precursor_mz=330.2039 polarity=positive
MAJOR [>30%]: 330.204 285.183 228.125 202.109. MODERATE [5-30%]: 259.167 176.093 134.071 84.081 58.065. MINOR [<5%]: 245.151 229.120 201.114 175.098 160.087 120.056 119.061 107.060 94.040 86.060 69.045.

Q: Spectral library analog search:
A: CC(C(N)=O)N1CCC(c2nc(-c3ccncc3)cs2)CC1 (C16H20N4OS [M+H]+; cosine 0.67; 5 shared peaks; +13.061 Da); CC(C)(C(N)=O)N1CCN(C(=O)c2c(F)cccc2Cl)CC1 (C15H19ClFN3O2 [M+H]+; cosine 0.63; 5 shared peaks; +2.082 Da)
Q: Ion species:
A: [M+H]+
Q: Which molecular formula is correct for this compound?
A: C16H23N7O
Q: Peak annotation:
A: 285.183 C15H21N6+; 228.125 C12H14N5+; 202.109 C10H12N5+
Q: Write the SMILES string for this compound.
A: Cc1cc(-n2cccn2)nc(N2CCN(C(C)(C)C(N)=O)CC2)n1
Q: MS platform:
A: Orbitrap ID-X, MSn scans merged into one pseudo-MS2
Q: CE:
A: stepped or merged NCE 20/30/40/60
